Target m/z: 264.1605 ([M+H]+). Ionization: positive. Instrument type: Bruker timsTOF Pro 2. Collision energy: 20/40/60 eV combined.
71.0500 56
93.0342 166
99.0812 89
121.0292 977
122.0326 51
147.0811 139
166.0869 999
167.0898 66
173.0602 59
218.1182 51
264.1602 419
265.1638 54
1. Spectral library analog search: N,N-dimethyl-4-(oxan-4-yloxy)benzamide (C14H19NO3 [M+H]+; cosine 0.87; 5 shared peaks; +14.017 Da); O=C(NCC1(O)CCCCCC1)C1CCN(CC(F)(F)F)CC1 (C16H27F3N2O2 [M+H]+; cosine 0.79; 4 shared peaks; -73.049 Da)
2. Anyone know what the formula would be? C15H21NO3
3. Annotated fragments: 166.0869 C9H12NO2+, 147.0811 C10H11O+, 121.0292 C7H5O2+, 99.0812 C6H11O+, 93.0342 C6H5O+
4. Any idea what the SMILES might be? CCNC(=O)c1ccc(OC2CC(OCC)C2)cc1
